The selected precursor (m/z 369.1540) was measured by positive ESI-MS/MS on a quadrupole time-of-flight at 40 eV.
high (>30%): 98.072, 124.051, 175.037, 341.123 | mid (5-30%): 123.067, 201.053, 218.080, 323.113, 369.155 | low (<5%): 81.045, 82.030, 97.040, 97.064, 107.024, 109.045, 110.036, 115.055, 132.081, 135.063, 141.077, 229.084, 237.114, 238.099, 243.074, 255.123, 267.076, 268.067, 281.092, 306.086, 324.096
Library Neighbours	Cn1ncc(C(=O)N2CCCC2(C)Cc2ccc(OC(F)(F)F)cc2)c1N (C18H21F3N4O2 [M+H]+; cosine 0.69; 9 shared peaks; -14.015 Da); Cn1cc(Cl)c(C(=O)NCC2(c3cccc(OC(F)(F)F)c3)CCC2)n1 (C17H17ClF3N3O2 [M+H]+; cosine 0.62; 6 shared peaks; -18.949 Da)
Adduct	[M+H]+
Formula	C17H19F3N4O2
Smiles	Cn1ncc(C(=O)NCC2(c3cccc(OC(F)(F)F)c3)CCC2)c1N
Name	5-amino-1-methyl-N-({1-[3-(trifluoromethoxy)phenyl]cyclobutyl}methyl)-1H-pyrazole-4-carboxamide
